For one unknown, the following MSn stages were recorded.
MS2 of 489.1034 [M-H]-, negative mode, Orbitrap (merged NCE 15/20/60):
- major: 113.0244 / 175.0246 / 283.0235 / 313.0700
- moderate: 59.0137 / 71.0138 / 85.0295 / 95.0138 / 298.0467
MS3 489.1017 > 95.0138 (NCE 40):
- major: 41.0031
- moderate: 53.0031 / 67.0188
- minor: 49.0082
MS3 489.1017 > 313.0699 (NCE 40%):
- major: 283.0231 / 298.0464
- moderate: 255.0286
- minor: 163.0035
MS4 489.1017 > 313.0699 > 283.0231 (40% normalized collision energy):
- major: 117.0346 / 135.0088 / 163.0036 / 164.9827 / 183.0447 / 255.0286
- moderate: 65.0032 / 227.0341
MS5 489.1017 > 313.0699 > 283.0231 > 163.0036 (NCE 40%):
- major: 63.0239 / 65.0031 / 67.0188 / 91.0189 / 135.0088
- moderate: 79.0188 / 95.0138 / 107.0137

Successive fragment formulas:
C23H21O12- -(C18H18O10)-> C5H3O2-
C23H21O12- -(C6H8O6)-> C17H13O6- -(C2H6)-> C15H7O6-
formula	C23H22O12
smiles	c1(OC)ccc(-c2cc(=O)c3c(O)c(OC)c(OC4OC(C(=O)O)C(O)C(O)C4O)cc3o2)cc1
name	Comanthoside B
reported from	Comanthosphace japonica
